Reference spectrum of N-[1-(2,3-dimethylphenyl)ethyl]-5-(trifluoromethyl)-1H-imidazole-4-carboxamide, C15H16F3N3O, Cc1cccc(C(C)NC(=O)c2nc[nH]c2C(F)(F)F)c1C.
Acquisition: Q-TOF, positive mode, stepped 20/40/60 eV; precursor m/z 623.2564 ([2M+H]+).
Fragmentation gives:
large (30-100%) | 133.1015 [C10H13+] 180.0384 [C5H5F3N3O+]
medium (5-30%) | 163.0116 [C5H2F3N2O+] 206.0539 [C7H7F3N3O+]
small (0-5%) | 105.0705
CCS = 238.7
